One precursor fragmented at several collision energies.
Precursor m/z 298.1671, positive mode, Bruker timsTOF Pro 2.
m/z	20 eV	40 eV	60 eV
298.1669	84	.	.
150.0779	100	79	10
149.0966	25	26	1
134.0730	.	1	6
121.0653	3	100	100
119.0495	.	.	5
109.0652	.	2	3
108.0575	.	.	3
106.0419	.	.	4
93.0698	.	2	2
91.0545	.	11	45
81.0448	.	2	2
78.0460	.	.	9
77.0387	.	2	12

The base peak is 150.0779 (C6H8N5+) when the collision energy is low and 121.0653 (C8H9O+) when it is high.
{"adduct": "[M+H]+", "fragments": "150.0779 C6H8N5+; 149.0966 C10H13O+; 121.0653 C8H9O+; 91.0545 C7H7+; 77.0387 C6H5+", "formula": "C16H19N5O", "smiles": "CCC(Nc1ccc2nnc(C)n2n1)c1ccc(OC)cc1"}
